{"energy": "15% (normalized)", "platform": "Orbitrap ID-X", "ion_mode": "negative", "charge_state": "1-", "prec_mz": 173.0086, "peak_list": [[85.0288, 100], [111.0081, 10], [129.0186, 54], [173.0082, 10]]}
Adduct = [M-H]-
Candidate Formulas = C4H8F2O3S (-2.0 ppm), C5HF3N4 (+3.1 ppm), C6H6O6 (-3.2 ppm), C7H7FO2S (+4.6 ppm)
Formula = C6H6O6
Fragments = 129.0186 C5H5O4-, 111.0081 C5H3O3-, 85.0288 C4H5O2-
Np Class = Fatty acids / Fatty Acids and Conjugates
Smiles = O=C(O)C=C(CC(=O)O)C(=O)O
Name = cis-Aconitic acid
Reported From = Oryza sativa, Homo sapiens, among others
